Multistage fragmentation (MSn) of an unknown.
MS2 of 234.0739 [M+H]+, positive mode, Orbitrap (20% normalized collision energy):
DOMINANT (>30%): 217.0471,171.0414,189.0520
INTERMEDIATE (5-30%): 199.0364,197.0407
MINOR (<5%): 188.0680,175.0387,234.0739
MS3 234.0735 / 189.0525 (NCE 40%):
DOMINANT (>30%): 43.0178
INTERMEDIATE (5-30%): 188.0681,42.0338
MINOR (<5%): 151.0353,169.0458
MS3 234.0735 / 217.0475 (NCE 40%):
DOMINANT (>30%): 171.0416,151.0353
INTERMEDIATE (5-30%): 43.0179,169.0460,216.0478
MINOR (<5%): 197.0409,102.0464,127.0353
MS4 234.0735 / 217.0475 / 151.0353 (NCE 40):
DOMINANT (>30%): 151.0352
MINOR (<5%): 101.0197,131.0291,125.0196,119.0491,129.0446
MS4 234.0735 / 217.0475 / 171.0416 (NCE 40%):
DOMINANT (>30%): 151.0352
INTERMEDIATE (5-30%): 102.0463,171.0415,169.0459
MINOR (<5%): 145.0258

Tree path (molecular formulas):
C10H11F3NO2+, minus CH3NO gives C9H8F3O+
C10H11F3NO2+, minus H3N gives C10H8F3O2+, minus CH3FO2 gives C9H5F2+
C10H11F3NO2+, minus H3N gives C10H8F3O2+, minus CH2O2 gives C9H6F3+
Molecular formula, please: C10H10F3NO2. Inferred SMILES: CC(N)(C(=O)O)c1cccc(C(F)(F)F)c1. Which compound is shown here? 2-amino-2-[3-(trifluoromethyl)phenyl]propanoic acid.
